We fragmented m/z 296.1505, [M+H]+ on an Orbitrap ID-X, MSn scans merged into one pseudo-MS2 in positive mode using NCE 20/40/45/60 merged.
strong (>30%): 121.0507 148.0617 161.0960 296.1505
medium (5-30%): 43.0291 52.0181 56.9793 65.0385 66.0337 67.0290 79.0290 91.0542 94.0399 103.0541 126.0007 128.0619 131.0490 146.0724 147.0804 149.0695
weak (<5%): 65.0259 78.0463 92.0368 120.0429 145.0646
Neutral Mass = 295.1433
Precursor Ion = C16H18N5O+
Fragments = 161.0960 C11H13O+; 148.0617 C6H6N5+; 146.0724 C10H10O+; 131.0490 C9H7O+; 121.0507 C5H5N4+; 103.0541 C8H7+; 91.0542 C7H7+; 65.0385 C5H5+
Diagnostic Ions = 91.0542 = benzyl/tropylium
Formula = C16H17N5O
Groups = methoxy, benzene ring, pyrrolidine
Smiles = C1CCC(c2ccc(OC)cc2)N1c1ccc2nncn2n1
